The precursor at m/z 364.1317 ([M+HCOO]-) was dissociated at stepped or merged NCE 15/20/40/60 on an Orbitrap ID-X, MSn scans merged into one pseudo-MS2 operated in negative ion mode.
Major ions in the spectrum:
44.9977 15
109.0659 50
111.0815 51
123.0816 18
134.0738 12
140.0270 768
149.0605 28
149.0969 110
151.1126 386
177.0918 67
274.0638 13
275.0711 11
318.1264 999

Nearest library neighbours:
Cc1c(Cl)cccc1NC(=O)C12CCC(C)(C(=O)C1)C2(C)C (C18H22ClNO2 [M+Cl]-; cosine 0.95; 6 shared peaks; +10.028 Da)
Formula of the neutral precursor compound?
C18H22ClNO2
Product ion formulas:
318.1264 C18H21ClNO2-, 177.0918 C11H13O2-, 151.1126 C10H15O-, 149.0969 C10H13O-, 140.0270 C7H7ClN-
Observed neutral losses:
CH2O2 (formic acid from the adduct) to 318.1264
double_bond_equivalents:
8
Functional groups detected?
amide; ketone; benzene ring; aryl chloride
Top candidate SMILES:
Cc1ccc(NC(=O)C23CCC(C)(C(=O)C2)C3(C)C)cc1Cl
